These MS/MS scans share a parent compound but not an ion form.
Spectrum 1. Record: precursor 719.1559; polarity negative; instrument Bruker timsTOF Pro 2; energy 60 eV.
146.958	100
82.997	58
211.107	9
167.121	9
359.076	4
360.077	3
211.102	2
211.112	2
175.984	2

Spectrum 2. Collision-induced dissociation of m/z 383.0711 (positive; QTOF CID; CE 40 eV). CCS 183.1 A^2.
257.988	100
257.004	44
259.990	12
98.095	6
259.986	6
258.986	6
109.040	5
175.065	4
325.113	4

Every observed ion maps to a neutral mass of 360.0816 from 719.1559 as [2M-H]-; 360.0819 from 383.0711 as [M+Na]+.
Formula	C14H20N2O5S2
Fragments	from the [M+Na]+ precursor, 257.988 C9H8NO4S2+; 257.004 C9H9N2O3S2+; 109.040 C5H5N2O+; 98.095 C6H12N+
Smiles	CN(CC(=O)NC1(C(=O)O)CCCCC1)S(=O)(=O)c1cccs1
Name	1-[2-(N-methylthiophene-2-sulfonamido)acetamido]cyclohexane-1-carboxylic acid
